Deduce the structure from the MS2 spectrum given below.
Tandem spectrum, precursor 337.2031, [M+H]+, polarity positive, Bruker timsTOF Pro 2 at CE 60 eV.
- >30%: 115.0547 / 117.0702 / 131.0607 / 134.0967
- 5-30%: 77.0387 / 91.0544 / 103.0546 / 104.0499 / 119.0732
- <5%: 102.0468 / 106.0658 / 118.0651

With [M+H]+ as the ion type, we get M = 337.2031 - 1.0073 = 336.1958.
25 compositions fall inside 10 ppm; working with C20H24N4O (+2.4 ppm; RDBE 11).
Product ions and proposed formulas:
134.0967 C9H12N+, loss of C11H13N3O
131.0607 C8H7N2+, loss of C12H18N2O
119.0732 C8H9N+, loss of C12H16N3O
117.0702 C9H9+, loss of C11H16N4O
115.0547 C9H7+, loss of C11H18N4O
103.0546 C8H7+, loss of C12H18N4O
91.0544 C7H7+, loss of C13H18N4O; benzyl/tropylium
77.0387 C6H5+, loss of C14H20N4O; phenyl
The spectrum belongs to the C20H24N4O compound CC(NC(=O)Cc1ccc2cn[nH]c2c1)C(c1ccccc1)N(C)C.
